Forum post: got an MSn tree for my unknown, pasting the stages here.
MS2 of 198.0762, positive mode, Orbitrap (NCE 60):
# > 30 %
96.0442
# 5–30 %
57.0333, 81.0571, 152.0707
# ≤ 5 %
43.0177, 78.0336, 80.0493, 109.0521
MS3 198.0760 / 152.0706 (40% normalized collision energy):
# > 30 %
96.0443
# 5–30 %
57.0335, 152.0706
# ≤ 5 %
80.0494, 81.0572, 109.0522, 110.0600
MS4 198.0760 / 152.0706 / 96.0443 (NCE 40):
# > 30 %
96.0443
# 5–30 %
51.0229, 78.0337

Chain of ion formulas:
C9H12NO4+, minus CH2O2 gives C8H10NO2+, minus C3H4O gives C5H6NO+
Adduct	[M+H]+
Formula	C9H11NO4
Smiles	CC(O)(Cn1ccccc1=O)C(=O)O
